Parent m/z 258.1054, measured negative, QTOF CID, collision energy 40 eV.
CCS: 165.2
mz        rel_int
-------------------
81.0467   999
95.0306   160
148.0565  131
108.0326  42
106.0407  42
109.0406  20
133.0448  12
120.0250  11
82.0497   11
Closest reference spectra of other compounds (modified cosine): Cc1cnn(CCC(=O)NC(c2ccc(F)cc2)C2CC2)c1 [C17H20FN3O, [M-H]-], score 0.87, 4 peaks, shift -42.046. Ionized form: [M-H]-. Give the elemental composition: C14H14FN3O. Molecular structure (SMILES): Cc1[nH]ncc1C(=O)NC1(c2ccc(F)cc2)CC1.
